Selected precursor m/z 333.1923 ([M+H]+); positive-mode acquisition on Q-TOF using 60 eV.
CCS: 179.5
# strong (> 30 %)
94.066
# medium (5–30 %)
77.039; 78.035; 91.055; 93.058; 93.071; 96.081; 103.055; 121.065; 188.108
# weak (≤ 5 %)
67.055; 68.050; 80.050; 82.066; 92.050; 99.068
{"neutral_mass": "332.1848", "formula": "C17H24N4O3", "fragments": "96.081 C6H10N+; 94.066 C6H8N+; 77.039 C6H5+", "smiles": "CCn1c(C2CC(OC)CN2CCOc2ccccc2)n[nH]c1=O"}
